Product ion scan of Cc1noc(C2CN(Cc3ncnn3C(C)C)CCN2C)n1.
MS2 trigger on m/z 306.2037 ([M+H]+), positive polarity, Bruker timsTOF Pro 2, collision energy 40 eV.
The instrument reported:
m/z 82.066; 4 | 83.062; 6 | 97.077; 3 | 98.084; 30 | 111.093; 100 | 154.098; 4 | 195.124; 2.
